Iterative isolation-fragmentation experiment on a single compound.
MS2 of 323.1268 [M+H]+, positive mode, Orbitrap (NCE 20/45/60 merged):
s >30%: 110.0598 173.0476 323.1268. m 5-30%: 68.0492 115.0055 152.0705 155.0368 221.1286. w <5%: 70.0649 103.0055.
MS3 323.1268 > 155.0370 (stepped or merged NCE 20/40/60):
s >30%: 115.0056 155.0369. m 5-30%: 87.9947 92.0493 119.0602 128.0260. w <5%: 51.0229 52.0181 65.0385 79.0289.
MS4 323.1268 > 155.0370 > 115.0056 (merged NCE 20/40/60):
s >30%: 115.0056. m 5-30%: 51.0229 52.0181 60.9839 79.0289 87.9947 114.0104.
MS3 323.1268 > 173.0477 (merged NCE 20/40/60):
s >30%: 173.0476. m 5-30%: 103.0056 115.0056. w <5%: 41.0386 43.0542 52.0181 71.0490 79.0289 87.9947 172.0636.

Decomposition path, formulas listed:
C15H20ClN4O2+ -(C8H12N2O2)-> C7H8ClN2+ -(C3H4)-> C4H4ClN2+
formula	C15H19ClN4O2
name	1-{3-[(4-chloro-1H-pyrazol-1-yl)methyl]azetidin-1-yl}-3-(3,5-dimethyl-1,2-oxazol-4-yl)propan-1-one
smiles	Cc1noc(C)c1CCC(=O)N1CC(Cn2cc(Cl)cn2)C1
